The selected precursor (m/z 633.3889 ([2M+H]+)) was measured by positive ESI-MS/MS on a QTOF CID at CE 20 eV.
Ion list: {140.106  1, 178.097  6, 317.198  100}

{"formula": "C17H24N4O2", "smiles": "CC(C)(C)N1CC(Nc2ccc(C(=O)NCC=C)cn2)CC1=O"}
